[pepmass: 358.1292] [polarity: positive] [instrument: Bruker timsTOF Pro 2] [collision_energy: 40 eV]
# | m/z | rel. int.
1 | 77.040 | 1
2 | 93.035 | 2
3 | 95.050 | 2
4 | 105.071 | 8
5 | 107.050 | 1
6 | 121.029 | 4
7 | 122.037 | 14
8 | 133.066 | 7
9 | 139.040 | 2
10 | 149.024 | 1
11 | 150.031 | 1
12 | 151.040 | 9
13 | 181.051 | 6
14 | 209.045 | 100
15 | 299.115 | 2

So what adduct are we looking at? [M+H]+
Key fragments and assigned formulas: 209.045 C10H9O5+, 151.040 C8H7O3+, 133.066 C9H9O+, 122.037 C7H6O2+, 105.071 C8H9+
What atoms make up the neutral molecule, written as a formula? C19H19NO6
RDB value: 11
What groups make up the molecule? carboxylic acid; amide; methoxy; benzene ring
In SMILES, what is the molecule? COc1ccc(C(=O)NC2COc3ccccc3C2)cc1OCC(=O)O
